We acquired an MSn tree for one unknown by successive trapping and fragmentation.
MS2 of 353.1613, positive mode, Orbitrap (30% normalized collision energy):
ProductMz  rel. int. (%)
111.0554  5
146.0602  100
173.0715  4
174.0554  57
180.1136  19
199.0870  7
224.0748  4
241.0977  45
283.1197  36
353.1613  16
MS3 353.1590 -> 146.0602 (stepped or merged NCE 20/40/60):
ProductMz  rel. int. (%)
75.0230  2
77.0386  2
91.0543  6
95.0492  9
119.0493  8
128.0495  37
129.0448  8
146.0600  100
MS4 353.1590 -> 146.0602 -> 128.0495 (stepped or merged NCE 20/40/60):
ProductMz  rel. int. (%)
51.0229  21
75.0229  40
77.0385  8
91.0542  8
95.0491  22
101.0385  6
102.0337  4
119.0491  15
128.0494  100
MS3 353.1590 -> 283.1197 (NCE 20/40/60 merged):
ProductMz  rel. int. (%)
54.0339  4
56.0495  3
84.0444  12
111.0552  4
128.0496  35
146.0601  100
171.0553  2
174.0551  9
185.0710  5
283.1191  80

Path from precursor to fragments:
C19H21N4O3+ -(C4H6O)-> C15H15N4O2+
Q: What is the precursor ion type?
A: [M+H]+
Q: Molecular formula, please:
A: C19H20N4O3
Q: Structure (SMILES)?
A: CC(C)c1nc(C2CN(C(=O)c3ccc4ccccc4n3)CCO2)no1
